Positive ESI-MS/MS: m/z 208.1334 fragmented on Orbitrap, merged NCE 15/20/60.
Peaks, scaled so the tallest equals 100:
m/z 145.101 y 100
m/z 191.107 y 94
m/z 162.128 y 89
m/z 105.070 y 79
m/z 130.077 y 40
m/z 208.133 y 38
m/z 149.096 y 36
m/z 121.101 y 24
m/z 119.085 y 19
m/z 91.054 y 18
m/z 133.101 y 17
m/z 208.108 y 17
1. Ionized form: [M+H]+
2. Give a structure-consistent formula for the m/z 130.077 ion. C10H10+
3. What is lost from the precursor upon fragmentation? H3N (ammonia) to 191.107; CH2O2 (formic acid (or H2O + CO)) to 162.128
4. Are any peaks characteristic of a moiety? 91.054 = benzyl/tropylium
5. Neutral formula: C12H17NO2
6. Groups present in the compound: carboxylic acid; primary amine; benzene ring
7. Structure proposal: c1(C)cc(C)c(CC(N)C(=O)O)c(C)c1
8. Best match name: 2-Amino-3-(2,4,6-trimethylphenyl)propanoic acid
9. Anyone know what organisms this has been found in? Mus musculus
